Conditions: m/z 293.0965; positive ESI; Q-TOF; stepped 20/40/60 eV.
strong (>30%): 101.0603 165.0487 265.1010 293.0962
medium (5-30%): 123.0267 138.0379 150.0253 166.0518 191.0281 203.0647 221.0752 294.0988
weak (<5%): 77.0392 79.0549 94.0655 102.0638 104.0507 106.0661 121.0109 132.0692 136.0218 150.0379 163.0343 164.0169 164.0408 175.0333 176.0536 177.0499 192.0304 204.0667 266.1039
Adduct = [M+H]+
Precursor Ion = C14H17N2O3S+
Formula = C14H16N2O3S
Rdbe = 8
Groups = amide, benzene ring, thiazole
Smiles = Cc1ccc2nc(NC(=O)C3OCCOC3C)sc2c1
